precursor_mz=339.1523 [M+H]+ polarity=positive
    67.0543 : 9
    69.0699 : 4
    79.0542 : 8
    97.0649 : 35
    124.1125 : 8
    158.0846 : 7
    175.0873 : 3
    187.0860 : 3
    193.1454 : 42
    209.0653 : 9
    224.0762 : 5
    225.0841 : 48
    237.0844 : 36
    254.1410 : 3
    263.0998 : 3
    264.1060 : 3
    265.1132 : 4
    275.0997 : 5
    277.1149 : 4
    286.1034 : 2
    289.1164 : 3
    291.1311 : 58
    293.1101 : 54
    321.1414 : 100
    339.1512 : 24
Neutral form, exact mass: 338.1442
Identify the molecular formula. C17H20F2N2O3
Determine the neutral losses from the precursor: H2O (water) to 321.1414
Connectivity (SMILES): Cc1cc(NCC2(O)CCOCC2)c2cc(OC(F)F)ccc2n1
Compound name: 4-({[6-(difluoromethoxy)-2-methylquinolin-4-yl]amino}methyl)oxan-4-ol
Instrument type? Bruker timsTOF Pro 2
CE: 40 eV
Collision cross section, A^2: 179.2
